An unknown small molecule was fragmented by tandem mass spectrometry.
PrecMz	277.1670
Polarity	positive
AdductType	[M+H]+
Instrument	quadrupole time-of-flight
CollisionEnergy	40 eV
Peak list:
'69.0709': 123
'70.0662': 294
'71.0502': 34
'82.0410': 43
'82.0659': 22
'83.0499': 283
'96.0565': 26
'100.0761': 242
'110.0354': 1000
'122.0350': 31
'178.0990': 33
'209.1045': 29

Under [M+H]+, neutral M equals 277.1670 - 1.0073 = 276.1597 Da.
Mass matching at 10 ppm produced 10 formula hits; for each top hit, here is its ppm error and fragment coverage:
C12H25N2O3P -2.0 ppm, 100%
C13H25ClN2O2 -2.7 ppm, 100%
C14H20N4O2 +4.0 ppm, 100%
C9H21ClN8 +7.1 ppm, 85%
C9H18F2N8 -9.1 ppm, 82%
Parsimony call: C14H20N4O2 (+4.0 ppm, RDBE 7) beats C12H25N2O3P, which covers the fragments equally but needs more heteroatom kinds.
Given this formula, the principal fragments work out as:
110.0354 C4H4N3O+, loss of C10H17NO
100.0761 C5H10NO+, loss of C9H11N3O
83.0499 C5H7O+, loss of C9H14N4O
82.0410 C3H4N3+, loss of C11H17NO2
71.0502 C4H7O+, loss of C10H14N4O
70.0662 C4H8N+, loss of C10H13N3O2
69.0709 C5H9+, loss of C9H12N4O2
Cleaved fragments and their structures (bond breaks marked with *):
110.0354 *C(=O)Nc1cnn(*)c1
100.0761 *NC1C2COCC21
83.0499 *C1C2COCC12
82.0410 *Nc1cnn(*)c1
Solution: 1-[1-(1-cyclopropylethyl)-1H-pyrazol-4-yl]-3-[(1R,5S,6R)-3-oxabicyclo[3.1.0]hexan-6-yl]urea (C14H20N4O2), SMILES CC(C1CC1)n1cc(NC(=O)NC2C3COCC32)cn1.
